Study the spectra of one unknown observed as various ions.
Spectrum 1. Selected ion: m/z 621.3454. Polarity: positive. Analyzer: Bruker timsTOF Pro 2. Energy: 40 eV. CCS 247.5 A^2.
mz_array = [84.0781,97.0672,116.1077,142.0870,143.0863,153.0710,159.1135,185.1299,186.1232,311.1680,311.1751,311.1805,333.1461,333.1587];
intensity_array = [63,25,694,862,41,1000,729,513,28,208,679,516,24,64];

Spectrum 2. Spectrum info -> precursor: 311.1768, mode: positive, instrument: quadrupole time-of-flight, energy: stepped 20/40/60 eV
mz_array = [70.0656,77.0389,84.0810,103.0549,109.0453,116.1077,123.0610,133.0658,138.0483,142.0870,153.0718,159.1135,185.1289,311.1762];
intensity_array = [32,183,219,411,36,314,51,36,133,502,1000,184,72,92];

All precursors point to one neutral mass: 310.1691 from 621.3454 as [2M+H]+, 310.1695 from 311.1768 as [M+H]+.
Elemental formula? C16H23FN2O3
Write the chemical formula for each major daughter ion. from the [2M+H]+ precursor, 185.1299 C9H17N2O2+; 159.1135 C7H15N2O2+; 153.0710 C9H10FO+; 142.0870 C7H12NO2+; 116.1077 C6H14NO+
Structure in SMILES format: COc1cccc(F)c1C(C)NC(=O)N1CCC(OC)CC1
